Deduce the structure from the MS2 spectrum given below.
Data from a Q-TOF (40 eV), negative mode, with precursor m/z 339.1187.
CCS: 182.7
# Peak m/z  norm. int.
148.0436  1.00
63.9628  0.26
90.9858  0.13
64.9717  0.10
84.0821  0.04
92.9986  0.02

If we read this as [M-H]-, the neutral should be 339.1187 + 1.0073 = 340.1260 Da.
Taking C16H21FN2O3S from the 70 candidates at 10 ppm (+0.8 ppm error, RDBE 7).
Which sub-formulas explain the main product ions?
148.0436 C5H10NO2S-, loss of C11H10FNO
90.9858 C2H3O2S-, loss of C14H17FN2O
84.0821 C5H10N-, loss of C11H10FNO3S
64.9717 HO2S-, loss of C16H19FN2O
63.9628 O2S-, loss of C16H20FN2O
Structure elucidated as O=C(NCc1ccc(C2CC2)cc1F)N1CCCS(=O)(=O)CC1; its formula is C16H21FN2O3S.
